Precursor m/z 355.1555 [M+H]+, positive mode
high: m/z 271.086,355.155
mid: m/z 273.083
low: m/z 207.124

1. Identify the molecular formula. C14H22N6O3S
2. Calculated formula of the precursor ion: C14H23N6O3S+
3. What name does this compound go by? 3-{[(2-cyanoethyl)(methyl)sulfamoyl]amino}-1-(1,3-dimethyl-1H-pyrazol-5-yl)piperidin-2-one
4. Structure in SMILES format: Cc1cc(N2CCCC(NS(=O)(=O)N(C)CCC#N)C2=O)n(C)n1
5. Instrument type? Bruker timsTOF Pro 2
6. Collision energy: 20 eV
7. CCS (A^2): 178.6
